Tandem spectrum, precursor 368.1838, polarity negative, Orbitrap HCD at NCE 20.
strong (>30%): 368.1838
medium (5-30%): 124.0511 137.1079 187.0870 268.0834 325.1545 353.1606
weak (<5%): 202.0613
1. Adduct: [M-H]-
2. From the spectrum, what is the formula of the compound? C18H23N7O2
3. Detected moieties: amide; methoxy; benzene ring; pyrazole
4. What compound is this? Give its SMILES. COc1ccc(NC(=O)c2cnn(C(C)(C)C)c2C)cc1-n1nnnc1C
